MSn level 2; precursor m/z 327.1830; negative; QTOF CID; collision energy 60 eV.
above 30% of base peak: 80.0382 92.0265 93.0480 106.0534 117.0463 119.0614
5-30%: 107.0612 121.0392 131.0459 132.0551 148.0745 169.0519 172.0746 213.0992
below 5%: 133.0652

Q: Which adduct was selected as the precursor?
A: [M-H]-
Q: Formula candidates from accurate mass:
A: C9H26FN8O2P (+0.7 ppm), C18H24N4O2 (+1.1 ppm), C11H29FN6S2 (+7.2 ppm), C12H29ClN4O4 (+7.7 ppm), C13H22F2N8 (-10.0 ppm); 31 CHNOPSFCl formulas within 10 ppm
Q: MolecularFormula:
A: C18H24N4O2
Q: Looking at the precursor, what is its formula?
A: C18H23N4O2-
Q: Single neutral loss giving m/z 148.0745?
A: C9H13N3O
Q: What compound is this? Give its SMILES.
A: COC1CC(c2ncc[nH]2)N(Cc2cccc(C(=O)N(C)C)c2)C1
Q: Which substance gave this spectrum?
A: 3-{[(4R)-2-(1H-imidazol-2-yl)-4-methoxypyrrolidin-1-yl]methyl}-N,N-dimethylbenzamide
